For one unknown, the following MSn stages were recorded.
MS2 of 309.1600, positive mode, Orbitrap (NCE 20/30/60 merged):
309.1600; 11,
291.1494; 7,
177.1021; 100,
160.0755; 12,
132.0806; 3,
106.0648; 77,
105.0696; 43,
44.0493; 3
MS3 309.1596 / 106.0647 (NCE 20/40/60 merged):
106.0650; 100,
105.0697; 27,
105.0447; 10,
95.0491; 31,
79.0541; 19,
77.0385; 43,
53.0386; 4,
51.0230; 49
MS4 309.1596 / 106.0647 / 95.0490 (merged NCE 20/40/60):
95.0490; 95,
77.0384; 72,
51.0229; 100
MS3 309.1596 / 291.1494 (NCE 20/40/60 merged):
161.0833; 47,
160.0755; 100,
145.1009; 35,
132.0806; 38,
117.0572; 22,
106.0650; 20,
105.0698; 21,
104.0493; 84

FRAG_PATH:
C19H21N2O2+, minus C12H13NO2 gives C7H8N+
C19H21N2O2+, minus H2O gives C19H19N2O+
Which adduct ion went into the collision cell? [M+H]+
Formula: C19H20N2O2
Write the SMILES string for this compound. Cc1ccccc1CC(=O)NC1CCN(c2ccccc2)C1=O
Compound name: 2-(2-methylphenyl)-N-(2-oxo-1-phenylpyrrolidin-3-yl)acetamide
